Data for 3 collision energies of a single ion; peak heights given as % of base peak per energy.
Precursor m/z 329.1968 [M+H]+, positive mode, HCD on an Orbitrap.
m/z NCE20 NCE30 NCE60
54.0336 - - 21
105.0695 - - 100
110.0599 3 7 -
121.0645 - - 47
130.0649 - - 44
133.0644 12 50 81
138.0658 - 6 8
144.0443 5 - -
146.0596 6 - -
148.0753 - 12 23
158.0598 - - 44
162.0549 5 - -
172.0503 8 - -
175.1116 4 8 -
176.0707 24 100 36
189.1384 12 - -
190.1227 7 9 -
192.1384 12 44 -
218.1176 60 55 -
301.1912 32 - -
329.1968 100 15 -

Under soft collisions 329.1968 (C18H25N4O2+) leads; under hard collisions 105.0695 (C8H9+) leads.
FRAGMENTS	218.1176 C13H16NO2+, 192.1384 C12H18NO+, 176.0707 C10H10NO2+, 158.0598 C10H8NO+, 148.0753 C9H10NO+, 133.0644 C9H9O+, 130.0649 C9H8N+, 121.0645 C8H9O+
FORMULA	C18H24N4O2
SMILES	CCCOc1ccc2c(c1)CCN(C(=O)Cc1cn(CC)nn1)C2
